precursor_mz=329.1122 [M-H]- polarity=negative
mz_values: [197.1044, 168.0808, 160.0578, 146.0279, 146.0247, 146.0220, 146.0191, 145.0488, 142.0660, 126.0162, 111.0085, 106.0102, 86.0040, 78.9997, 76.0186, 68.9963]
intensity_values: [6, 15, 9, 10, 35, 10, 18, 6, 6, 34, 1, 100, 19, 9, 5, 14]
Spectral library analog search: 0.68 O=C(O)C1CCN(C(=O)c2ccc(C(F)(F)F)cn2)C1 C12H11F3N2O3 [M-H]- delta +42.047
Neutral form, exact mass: 330.1191
What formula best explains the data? C15H17F3N2O3
What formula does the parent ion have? C15H16F3N2O3-
Rings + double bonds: 7
Q: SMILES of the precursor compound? O=C(O)CCC1CCCN(C(=O)c2ncccc2C(F)(F)F)C1
Instrument: Bruker timsTOF Pro 2
CE: 60 eV
Collision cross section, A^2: 167.8
